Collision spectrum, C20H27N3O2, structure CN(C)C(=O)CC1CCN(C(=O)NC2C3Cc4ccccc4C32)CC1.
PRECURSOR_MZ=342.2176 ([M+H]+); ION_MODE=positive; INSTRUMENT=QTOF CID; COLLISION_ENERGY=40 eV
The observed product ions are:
strong (>30%): 197.1288 [C10H17N2O2+] 154.1230 [C9H16NO+] 72.0449 [C3H6NO+]
medium (5-30%): 152.0710 [C8H10NO2+] 129.0701 [C10H9+] 124.0760 [C7H10NO+] 82.0657 [C5H8N+]
weak (<5%): 126.0917 [C7H12NO+]
